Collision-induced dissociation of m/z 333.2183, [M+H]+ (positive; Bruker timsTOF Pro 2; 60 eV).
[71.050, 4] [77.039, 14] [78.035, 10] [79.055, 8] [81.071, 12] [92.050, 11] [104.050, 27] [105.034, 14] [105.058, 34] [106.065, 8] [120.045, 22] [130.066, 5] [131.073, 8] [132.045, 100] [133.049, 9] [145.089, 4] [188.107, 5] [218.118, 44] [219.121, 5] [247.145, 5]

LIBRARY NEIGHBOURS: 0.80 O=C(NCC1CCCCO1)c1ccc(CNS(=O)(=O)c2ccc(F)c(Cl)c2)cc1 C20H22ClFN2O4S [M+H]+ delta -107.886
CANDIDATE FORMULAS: C19H28N2O3 (+3.1 ppm), C17H30F2N2S (+3.8 ppm), C17H25FN6 (-4.4 ppm), C24H28O (-9.0 ppm); 19 CHNOPSFCl formulas within 10 ppm
FORMULA: C19H28N2O3
FRAGMENTS: 218.118 C13H16NO2+; 132.045 C8H6NO+; 105.058 C7H7N+
NAME: 4-(2,6-dimethylmorpholine-4-carbonyl)-N-[2-(oxolan-2-yl)ethyl]aniline
SMILES: C(CNc1ccc(C(=O)N2CC(C)OC(C)C2)cc1)C1CCCO1
